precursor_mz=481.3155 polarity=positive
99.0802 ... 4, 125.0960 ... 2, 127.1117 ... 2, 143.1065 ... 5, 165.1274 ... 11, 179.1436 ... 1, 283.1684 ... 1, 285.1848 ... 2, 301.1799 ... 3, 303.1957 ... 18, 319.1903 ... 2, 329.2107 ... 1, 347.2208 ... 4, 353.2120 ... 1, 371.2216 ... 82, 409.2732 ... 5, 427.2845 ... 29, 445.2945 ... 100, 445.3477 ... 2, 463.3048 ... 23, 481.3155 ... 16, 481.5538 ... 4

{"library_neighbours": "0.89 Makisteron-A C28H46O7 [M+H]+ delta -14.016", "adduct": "[M+H]+", "neutral_mass": "480.3087", "formula": "C27H44O7", "fragments": "463.3048 C27H43O6+, 445.2945 C27H41O5+, 427.2845 C27H39O4+, 371.2216 C23H31O4+, 303.1957 C19H27O3+", "class": "Steroids and steroid derivatives / Bile acids, alcohols and derivatives", "np_class": "Terpenoids; Steroids", "name": "20-HYDROXYECDYSONE", "smiles": "CC(C)(O)CCC(O)C(C)(O)C1CCC2(O)C3=CC(=O)C4CC(O)C(O)CC4(C)C3CCC12C", "reported_from": "Rhaponticum carthamoides, Ajuga reptans, Rhaponticum integrifolium and others", "instrument": "Orbitrap ID-X", "collision_energy": "NCE 15%"}
